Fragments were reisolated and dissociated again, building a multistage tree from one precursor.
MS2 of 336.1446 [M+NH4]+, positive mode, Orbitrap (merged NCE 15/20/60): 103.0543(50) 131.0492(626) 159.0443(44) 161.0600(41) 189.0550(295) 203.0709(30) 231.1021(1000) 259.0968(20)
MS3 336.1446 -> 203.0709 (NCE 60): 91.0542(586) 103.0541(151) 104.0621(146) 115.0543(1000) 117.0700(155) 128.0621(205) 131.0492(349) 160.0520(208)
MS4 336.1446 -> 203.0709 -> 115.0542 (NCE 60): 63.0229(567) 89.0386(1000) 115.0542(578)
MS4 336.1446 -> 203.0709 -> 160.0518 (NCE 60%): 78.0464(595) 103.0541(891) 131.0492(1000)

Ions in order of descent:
C17H22NO6+ -(C5H11NO3)-> C12H11O3+ -(C2H3O)-> C10H8O2+
So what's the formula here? C17H18O6
Any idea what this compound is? Hainanmurpanin
Tentative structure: COc1ccc2ccc(=O)oc2c1C(OC(C)=O)C(=O)C(C)C
